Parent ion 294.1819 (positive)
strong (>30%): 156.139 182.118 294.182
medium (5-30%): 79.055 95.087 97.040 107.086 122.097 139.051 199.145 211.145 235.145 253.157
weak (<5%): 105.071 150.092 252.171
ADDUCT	[M+H]+
NEUTRAL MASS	293.1739
CANDIDATE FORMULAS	C15H23N3O3 (+2.3 ppm), C13H25F2N3S (+3.1 ppm), C9H24N7O2P (+5.8 ppm), C15H26ClF2N (+8.3 ppm), C12H27N3O3S (-9.2 ppm); 13 CHNOPSFCl formulas within 10 ppm
FORMULA	C15H23N3O3
FRAGMENTS	211.145 C11H19N2O2+, 199.145 C10H19N2O2+, 182.118 C10H16NO2+, 156.139 C9H18NO+, 139.051 C6H7N2O2+, 107.086 C8H11+, 95.087 C7H11+, 79.055 C6H7+
GROUPS	methoxy, urea
SMILES	COCC1(C2CCC2)CN(C(=O)NCc2cnc(C)o2)C1
INSTRUMENT	Bruker timsTOF Pro 2
COLLISION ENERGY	20 eV
CCS	179.7
